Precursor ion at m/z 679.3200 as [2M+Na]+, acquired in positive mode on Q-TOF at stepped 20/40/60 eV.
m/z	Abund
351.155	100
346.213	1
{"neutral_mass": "328.1648", "formula": "C16H20N6O2", "precursor_ion": "C32H40N12NaO4+"}
